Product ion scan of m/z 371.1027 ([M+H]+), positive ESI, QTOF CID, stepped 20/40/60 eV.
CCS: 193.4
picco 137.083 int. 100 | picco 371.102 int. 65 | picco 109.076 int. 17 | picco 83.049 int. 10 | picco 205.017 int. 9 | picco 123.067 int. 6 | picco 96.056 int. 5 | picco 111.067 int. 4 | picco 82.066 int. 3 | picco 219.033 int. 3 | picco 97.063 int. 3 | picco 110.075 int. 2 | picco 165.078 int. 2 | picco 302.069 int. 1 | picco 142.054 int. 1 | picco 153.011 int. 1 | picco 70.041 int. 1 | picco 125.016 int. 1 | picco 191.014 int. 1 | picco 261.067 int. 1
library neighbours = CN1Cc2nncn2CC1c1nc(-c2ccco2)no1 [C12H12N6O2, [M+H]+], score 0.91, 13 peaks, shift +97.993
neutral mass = 370.0945
formula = C17H15ClN6O2
groups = tertiary amine, benzene ring, furan, aryl chloride
smiles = Cc1cc(Cl)cc2cc(-c3noc(C4Cn5cnnc5CN4C)n3)oc12
